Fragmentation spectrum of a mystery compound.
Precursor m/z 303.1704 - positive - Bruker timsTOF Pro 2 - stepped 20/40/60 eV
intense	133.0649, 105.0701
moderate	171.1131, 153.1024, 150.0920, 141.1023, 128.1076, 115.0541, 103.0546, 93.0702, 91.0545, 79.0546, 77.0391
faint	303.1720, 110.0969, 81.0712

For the [M+H]+ case the neutral comes to 303.1704 - 1.0073 = 302.1631 Da.
Tolerance 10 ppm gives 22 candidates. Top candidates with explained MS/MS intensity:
C17H22N2O3 +0.3 ppm, 99%
C10H22N8OS -2.0 ppm, 96%
C13H18N8O +9.2 ppm, 99%
Fragment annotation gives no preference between C17H22N2O3 and C13H18N8O; C17H22N2O3 is the formula (+0.3 ppm, RDBE 8).
Subformula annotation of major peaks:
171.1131 C8H15N2O2+, loss of C9H8O
133.0649 C9H9O+, loss of C8H14N2O2
105.0701 C8H9+, loss of C9H14N2O3
93.0702 C7H9+, loss of C10H14N2O3
91.0545 C7H7+, loss of C10H16N2O3; benzyl/tropylium
For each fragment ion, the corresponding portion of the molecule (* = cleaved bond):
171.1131 *NC(=O)NCCC1=CCOCC1
133.0649 *C1c2ccccc2CC1O
93.0702 *Cc1ccccc1*
91.0545 *Cc1ccccc1*
The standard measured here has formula C17H22N2O3 and structure O=C(NCCC1=CCOCC1)NC1c2ccccc2CC1O.
